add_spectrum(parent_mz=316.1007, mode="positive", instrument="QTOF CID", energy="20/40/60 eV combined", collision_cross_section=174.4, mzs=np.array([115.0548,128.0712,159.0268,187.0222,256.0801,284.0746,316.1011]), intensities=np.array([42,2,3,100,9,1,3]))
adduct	[M+H]+
formula	C17H17NO3S
name	methyl 1-(4-phenylthiophene-2-carbonyl)pyrrolidine-2-carboxylate
smiles	c1ccccc1-c1csc(C(=O)N2CCCC2C(=O)OC)c1
